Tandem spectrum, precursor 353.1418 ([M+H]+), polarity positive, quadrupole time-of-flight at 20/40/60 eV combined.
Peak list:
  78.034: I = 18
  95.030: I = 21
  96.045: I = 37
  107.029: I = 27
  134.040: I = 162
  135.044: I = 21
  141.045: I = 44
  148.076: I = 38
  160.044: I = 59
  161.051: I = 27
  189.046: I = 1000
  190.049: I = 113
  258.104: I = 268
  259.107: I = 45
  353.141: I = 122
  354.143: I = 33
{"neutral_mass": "352.1336", "precursor_ion": "C19H18FN4O2+", "formula": "C19H17FN4O2", "rdbe": "13", "smiles": "c1cccnc1OC1CCN(C(=O)c2ccn(-c3ccccc3F)n2)C1"}
